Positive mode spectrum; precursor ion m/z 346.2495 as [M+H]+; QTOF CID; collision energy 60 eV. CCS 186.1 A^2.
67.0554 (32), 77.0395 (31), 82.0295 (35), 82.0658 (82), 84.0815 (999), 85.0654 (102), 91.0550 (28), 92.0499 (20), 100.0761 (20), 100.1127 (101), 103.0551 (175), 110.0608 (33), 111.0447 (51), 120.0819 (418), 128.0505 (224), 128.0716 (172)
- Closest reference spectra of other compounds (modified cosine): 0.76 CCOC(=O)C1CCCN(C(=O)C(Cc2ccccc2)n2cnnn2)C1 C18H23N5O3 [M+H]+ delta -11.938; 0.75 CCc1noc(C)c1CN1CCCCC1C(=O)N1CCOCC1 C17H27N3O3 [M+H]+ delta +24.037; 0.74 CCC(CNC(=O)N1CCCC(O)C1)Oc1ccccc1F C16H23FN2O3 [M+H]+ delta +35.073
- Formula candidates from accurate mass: C20H31N3O2 (+1.7 ppm), C15H31F4N3O (+5.5 ppm), C18H30F3N3 (+8.8 ppm), C25H31N (-9.9 ppm); 15 CHNOPSFCl formulas within 10 ppm
- So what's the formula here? C20H31N3O2
- Key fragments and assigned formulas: 128.0716 C6H10NO2+, 128.0505 C9H6N+, 120.0819 C8H10N+, 103.0551 C8H7+, 84.0815 C5H10N+
- Structure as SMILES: CC1CCN(C(CNC(=O)N2CCCC(O)C2)c2ccccc2)CC1
